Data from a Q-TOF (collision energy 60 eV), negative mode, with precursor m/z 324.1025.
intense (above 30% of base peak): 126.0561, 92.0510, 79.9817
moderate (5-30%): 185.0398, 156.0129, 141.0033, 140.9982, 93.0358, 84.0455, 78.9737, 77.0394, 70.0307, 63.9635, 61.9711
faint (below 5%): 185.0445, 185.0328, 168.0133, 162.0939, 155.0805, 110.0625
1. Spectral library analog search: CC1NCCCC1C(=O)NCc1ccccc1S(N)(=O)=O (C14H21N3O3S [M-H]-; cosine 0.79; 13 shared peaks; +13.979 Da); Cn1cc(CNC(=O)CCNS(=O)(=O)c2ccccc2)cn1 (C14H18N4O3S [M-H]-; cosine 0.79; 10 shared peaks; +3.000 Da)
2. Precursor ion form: [M-H]-
3. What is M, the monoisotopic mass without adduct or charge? 325.1096
4. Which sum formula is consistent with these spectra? C14H19N3O4S
5. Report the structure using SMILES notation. CC1(C(=O)NCc2ccccc2S(N)(=O)=O)CCC(=O)NC1
6. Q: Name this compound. 3-methyl-6-oxo-N-[(2-sulfamoylphenyl)methyl]piperidine-3-carboxamide
